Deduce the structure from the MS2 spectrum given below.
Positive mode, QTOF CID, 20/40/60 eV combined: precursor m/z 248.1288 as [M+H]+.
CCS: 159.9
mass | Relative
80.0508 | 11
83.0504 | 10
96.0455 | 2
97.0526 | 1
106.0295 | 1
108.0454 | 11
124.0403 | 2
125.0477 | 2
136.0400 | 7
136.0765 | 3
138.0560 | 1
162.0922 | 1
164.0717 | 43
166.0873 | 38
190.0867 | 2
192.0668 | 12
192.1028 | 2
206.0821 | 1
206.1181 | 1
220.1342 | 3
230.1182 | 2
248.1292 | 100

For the [M+H]+ case the neutral comes to 248.1288 - 1.0073 = 247.1215 Da.
Entry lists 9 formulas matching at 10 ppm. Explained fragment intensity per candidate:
C14H17NO3 +2.8 ppm, 85%
C8H18N5O2P +6.9 ppm, 74%
C7H14FN7O2 +9.0 ppm, 77%
Anyone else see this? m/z 192.0668 fits C10H10NO3+ from C14H17NO3 but nothing from C7H14FN7O2.
best_formula=C14H17NO3 ppm_error=+2.8 rdbe=7
Assign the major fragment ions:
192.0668 C10H10NO3+, loss of C4H8
166.0873 C9H12NO2+, loss of C5H6O
164.0717 C9H10NO2+, loss of C5H8O
108.0454 C6H6NO+, loss of C8H12O2
80.0508 C5H6N+, loss of C9H12O3
All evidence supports C14H17NO3 with the connectivity CC1CC1C(=O)Nc1ccc2c(c1)OCCCO2.
